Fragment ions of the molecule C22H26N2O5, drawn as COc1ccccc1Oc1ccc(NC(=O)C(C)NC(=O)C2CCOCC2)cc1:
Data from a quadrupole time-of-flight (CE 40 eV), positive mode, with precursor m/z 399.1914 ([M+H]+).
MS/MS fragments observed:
5-30%: m/z 292.166
>30%: m/z 85.064 156.104 216.106
CCS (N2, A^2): 289.4
